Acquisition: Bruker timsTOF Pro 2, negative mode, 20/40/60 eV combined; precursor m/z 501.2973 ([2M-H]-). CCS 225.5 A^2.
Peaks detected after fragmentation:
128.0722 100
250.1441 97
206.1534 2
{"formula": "C14H21NO3", "precursor_ion": "C28H41N2O6-", "smiles": "O=C(O)C1CCCN(C(=O)CC2=CCCCC2)C1"}
